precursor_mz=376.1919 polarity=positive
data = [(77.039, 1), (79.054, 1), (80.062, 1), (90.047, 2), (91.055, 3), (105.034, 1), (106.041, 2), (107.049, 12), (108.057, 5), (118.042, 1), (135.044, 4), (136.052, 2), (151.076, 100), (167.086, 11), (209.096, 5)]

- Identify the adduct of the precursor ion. [M+H]+
- Which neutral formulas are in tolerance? C21H26FNO4 (+0.1 ppm), C24H25NO3 (+3.1 ppm), C16H29N3O5S (+4.9 ppm); 61 CHNOPSFCl formulas within 10 ppm
- Best-fit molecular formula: C24H25NO3
- What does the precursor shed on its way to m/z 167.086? C11H15NO3
- Detected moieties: amide, methoxy, benzene ring
- Output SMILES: COc1ccc(CNC(=O)CC(c2ccccc2)c2ccccc2)cc1OC
- Instrument: Bruker timsTOF Pro 2
- Which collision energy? stepped 20/40/60 eV
- CCS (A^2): 197.3
